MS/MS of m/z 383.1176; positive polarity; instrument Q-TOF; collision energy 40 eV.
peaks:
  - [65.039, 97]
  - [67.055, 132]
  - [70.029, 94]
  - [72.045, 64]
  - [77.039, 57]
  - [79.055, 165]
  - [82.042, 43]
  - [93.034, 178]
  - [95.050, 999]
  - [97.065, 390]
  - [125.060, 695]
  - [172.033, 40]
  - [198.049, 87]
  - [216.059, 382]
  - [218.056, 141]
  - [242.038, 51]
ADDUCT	[M+H]+
PRECURSOR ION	C18H21ClFN2O4+
DIAGNOSTIC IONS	77.039 = phenyl
FORMULA	C18H20ClFN2O4
GROUPS	methoxy; urea; benzene ring; morpholine; furan; aryl fluoride; aryl chloride
SMILES	C(OC)C(NC(=O)N1CCOC(c2ccc(F)c(Cl)c2)C1)c1ccco1
